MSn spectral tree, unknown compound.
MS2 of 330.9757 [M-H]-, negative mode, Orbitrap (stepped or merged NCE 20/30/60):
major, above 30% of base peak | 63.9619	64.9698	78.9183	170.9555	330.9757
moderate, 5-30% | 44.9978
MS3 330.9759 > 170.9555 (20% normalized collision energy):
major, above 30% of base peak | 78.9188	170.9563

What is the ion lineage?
C11H12BrN2O3S- -(C6H8O3S)-> C5H4BrN2-
Question: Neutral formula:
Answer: C11H13BrN2O3S
Question: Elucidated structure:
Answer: O=C(CC1CCS(=O)(=O)C1)Nc1ccc(Br)cn1
